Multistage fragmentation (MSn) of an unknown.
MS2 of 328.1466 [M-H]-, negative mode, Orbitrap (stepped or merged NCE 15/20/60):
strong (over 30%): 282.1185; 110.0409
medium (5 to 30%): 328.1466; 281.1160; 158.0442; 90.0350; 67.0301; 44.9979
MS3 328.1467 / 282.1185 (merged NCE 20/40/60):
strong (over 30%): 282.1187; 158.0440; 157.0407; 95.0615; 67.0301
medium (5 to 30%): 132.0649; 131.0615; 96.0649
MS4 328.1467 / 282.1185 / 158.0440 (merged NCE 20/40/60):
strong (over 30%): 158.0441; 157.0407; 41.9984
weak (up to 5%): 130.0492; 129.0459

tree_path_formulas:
C18H19FN3O2-, minus CH4NO gives C17H15FN2O-
- Best-fit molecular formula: C18H20FN3O2
- Give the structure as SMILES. COc1ccccc1N1CCC(NC(=O)Nc2cccc(F)c2)C1
